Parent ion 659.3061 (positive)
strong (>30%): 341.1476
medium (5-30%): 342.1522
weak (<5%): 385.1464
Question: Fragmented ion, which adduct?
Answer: [2M+Na]+
Question: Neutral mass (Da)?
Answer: 318.1580
Question: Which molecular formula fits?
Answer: C17H22N2O4
Question: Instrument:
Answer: Bruker timsTOF Pro 2
Question: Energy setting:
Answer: 20 eV
Question: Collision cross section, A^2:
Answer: 243.8
